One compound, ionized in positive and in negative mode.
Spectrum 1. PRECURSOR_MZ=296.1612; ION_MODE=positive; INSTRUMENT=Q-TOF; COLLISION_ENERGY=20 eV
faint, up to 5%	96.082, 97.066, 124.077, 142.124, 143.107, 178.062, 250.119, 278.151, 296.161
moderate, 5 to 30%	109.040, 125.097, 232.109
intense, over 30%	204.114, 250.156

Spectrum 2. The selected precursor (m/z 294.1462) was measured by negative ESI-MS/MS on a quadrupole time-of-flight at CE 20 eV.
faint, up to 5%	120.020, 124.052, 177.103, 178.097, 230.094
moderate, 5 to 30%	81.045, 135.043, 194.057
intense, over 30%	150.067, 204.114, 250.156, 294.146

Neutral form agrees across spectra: 295.1539 from 296.1612 as [M+H]+, 295.1535 from 294.1462 as [M-H]-.
- What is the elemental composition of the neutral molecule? C14H21N3O4
- Identify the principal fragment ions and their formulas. from the [M-H]- precursor, 250.156 C13H20N3O2-, 204.114 C11H14N3O-, 194.057 C8H8N3O3-, 150.067 C7H8N3O-, 135.043 C8H7O2-
- Annotated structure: CCOC1CC(NC(=O)c2cc(C)[nH]n2)(C(=O)O)C1(C)C
